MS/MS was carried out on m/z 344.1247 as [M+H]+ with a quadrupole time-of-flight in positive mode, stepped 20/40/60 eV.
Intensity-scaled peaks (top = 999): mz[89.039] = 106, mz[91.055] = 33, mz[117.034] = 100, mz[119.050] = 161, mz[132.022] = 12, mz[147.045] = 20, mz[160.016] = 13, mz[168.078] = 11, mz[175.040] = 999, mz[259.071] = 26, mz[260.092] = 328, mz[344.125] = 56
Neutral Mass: 343.1168
Precursor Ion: C17H18N3O5+
Fragments: 260.092 C14H14NO4+; 175.040 C10H7O3+; 119.050 C8H7O+
Formula: C17H17N3O5
Rdbe: 11
Groups: amide, methoxy, benzene ring, morpholine, furan
Smiles: COc1cccc2cc(C(=O)N3CCOCC3c3nnc(C)o3)oc12
